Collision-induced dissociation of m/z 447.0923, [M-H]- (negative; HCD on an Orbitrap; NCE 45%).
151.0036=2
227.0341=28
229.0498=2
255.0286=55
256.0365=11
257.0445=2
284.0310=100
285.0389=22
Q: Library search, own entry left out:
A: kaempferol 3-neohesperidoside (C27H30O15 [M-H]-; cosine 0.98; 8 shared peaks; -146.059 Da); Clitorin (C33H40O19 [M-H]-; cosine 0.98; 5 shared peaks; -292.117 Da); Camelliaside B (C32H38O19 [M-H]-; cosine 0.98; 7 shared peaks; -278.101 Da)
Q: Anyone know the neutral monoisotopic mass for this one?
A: 448.1006
Q: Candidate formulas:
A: C21H20O11 (-2.2 ppm), C22H25Cl2F3S (-2.3 ppm), C12H22FN4O11P (-2.4 ppm), C16H24Cl2F2N2O6 (+3.6 ppm); 175 CHNOPSFCl formulas within 5 ppm
Q: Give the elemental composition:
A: C21H20O11
Q: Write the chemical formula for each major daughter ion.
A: 285.0389 C15H9O6-; 284.0310 C15H8O6-; 256.0365 C14H8O5-; 255.0286 C14H7O5-
Q: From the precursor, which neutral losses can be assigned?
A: C6H10O5 (an anhydrohexose) to 285.0389
Q: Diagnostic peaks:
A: 151.0036 = flavonoid A-ring RDA ion (1,3A-)
Q: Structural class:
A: Phenylpropanoids and polyketides > Flavonoids > Flavonoid glycosides
Q: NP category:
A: Shikimates and Phenylpropanoids / Flavonoids
Q: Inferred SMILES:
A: O=c1c(OC2OC(CO)C(O)C(O)C2O)c(-c2ccc(O)cc2)oc2cc(O)cc(O)c12
